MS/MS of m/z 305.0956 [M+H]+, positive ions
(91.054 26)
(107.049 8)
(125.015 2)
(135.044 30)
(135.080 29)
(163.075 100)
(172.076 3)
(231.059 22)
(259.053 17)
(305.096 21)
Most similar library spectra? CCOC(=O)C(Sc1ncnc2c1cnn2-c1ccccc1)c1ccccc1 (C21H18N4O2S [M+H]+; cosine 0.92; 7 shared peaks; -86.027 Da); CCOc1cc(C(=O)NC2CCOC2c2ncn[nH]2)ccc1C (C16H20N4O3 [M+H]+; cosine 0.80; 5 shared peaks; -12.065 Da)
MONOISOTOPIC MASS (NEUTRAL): 304.0882
What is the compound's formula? C15H16N2O3S
Diagnostic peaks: 91.054 = benzyl/tropylium
Exam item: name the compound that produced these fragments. ETHYL 2-[(4-HYDROXY-6-METHYLPYRIMIDIN-2-YL)SULFANYL]-2-PHENYLACETATE
Structure, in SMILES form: CCOC(=O)C(Sc1nc(=O)cc(C)[nH]1)c1ccccc1
Instrument: Orbitrap ID-X
Which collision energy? NCE 20%
